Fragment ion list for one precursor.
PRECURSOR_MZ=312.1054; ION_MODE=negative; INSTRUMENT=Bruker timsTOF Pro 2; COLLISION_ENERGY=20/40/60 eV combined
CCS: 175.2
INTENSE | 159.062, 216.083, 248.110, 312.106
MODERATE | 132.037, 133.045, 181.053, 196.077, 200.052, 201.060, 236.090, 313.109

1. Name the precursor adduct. [M-H]-
2. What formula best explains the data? C15H17F2NO4
3. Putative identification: 2-{1-[2-(2,6-difluorophenyl)cyclopropyl]-N-(2-methoxyethyl)formamido}acetic acid
4. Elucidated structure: COCCN(CC(=O)O)C(=O)C1CC1c1c(F)cccc1F
